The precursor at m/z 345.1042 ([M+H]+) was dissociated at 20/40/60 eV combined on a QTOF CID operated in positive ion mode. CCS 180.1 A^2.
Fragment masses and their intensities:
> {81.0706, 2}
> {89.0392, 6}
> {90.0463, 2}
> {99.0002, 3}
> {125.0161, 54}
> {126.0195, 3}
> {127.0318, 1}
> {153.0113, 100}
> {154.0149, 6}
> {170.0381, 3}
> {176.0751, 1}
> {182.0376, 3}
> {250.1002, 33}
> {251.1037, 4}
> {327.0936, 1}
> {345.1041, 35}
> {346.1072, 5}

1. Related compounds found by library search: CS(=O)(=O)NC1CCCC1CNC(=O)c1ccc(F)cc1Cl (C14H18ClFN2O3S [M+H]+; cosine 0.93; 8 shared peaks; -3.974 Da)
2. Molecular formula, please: C15H21ClN2O3S
3. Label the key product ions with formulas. 250.1002 C14H17ClNO+; 182.0376 C9H9ClNO+; 89.0392 C7H5+
4. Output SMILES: Cc1cc(Cl)cc(C(=O)NCC2CCCC2NS(C)(=O)=O)c1
